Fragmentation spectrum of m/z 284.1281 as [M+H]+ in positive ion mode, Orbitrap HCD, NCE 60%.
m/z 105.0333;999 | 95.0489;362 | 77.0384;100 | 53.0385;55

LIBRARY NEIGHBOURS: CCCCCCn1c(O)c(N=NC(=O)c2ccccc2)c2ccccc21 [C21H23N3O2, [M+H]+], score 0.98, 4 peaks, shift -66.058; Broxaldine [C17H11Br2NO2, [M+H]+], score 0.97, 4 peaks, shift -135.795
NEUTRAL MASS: 283.1208
FORMULA: C17H17NO3
FRAGMENTS: 105.0333 C7H5O+, 77.0384 C6H5+
DIAGNOSTIC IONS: 105.0333 = benzoyl; 77.0384 = phenyl
CLASS: Amino acids, peptides, and analogues
SMILES: COC(=O)C(Cc1ccccc1)NC(=O)c1ccccc1
NAME: N-Benzoyl-L-Phenylalanine Methyl Ester
